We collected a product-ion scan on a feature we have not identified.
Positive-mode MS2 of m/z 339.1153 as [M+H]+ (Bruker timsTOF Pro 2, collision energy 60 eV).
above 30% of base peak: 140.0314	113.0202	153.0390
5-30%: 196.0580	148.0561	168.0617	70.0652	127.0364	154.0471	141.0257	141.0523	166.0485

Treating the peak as [M+H]+ leaves a neutral of 339.1153 - 1.0073 = 338.1080 Da.
Candidates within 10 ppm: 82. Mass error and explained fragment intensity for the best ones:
C16H16F2N2O4 +0.6 ppm, 100%
C14H18F4N2OS +1.3 ppm, 100%
C11H14N8O5 -2.0 ppm, 100%
Coverage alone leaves C16H16F2N2O4 and C11H14N8O5 tied. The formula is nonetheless C16H16F2N2O4 (+0.6 ppm, RDBE 9).
Assign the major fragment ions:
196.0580 C10H8F2NO+, loss of C6H9NO3
168.0617 C9H8F2N+, loss of C7H9NO4
153.0390 C8H5F2N+, loss of C8H12NO4
148.0561 C9H7FN+, loss of C7H10FNO4
140.0314 C7H4F2N+, loss of C9H13NO4
113.0202 C6H3F2+, loss of C10H14N2O4
70.0652 C4H8N+, loss of C12H9F2NO4; pyrrolinium (proline/pyrrolidine immonium)
Substructure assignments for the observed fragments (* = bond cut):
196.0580 *C1CCN(c2ccc(F)c(F)c2)C1=O
153.0390 *CCN(*)c1ccc(F)c(F)c1
140.0314 *CN(*)c1ccc(F)c(F)c1
113.0202 *c1ccc(F)c(F)c1
The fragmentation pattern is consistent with O=C(O)C1CCCN1C(=O)C1CCN(c2ccc(F)c(F)c2)C1=O, formula C16H16F2N2O4.
Stereo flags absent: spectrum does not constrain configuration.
